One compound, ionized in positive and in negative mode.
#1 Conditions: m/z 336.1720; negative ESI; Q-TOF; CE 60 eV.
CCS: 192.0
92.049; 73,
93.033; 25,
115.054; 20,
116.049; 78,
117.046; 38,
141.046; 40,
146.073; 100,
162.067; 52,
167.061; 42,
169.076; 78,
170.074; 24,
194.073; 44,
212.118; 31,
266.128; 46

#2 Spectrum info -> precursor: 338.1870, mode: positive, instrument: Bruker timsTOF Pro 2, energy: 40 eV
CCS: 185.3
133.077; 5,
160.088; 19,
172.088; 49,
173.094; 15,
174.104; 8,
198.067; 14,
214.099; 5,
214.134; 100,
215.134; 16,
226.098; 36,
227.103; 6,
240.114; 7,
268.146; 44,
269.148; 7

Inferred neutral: 337.1793 from 336.1720 as [M-H]-; 337.1797 from 338.1870 as [M+H]+
State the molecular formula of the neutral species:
C20H23N3O2
Peak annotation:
from the [M+H]+ precursor, 268.146 C16H18N3O+; 226.098 C13H12N3O+; 214.134 C13H16N3+; 172.088 C10H10N3+; 160.088 C9H10N3+
Structure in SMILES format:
O=C(Nc1cc(CC2CC2)nn1-c1ccccc1)C1CC12CCOC2
